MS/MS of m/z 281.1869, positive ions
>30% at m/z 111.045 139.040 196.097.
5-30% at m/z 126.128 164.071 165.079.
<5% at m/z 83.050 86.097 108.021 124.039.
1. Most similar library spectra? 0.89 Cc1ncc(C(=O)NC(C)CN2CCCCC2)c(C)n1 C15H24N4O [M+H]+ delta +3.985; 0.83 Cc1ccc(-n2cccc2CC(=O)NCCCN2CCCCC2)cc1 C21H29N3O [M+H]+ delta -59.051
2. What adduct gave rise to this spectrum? [M+H]+
3. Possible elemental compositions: C14H29ClO3 (-3.2 ppm), C15H24N2O3 (+3.3 ppm), C15H24F4 (-6.4 ppm), C9H25N6O2P (+7.0 ppm), C12H28N2O3S (-8.7 ppm); 14 CHNOPSFCl formulas within 10 ppm
4. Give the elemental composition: C15H24N2O3
5. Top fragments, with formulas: 196.097 C10H14NO3+, 165.079 C9H11NO2+, 139.040 C7H7O3+, 126.128 C8H16N+, 111.045 C6H7O2+
6. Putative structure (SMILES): COCc1ccc(C(=O)NC(C)CN2CCCCC2)o1
7. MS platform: Bruker timsTOF Pro 2
8. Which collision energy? 40 eV
9. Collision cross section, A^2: 169.9
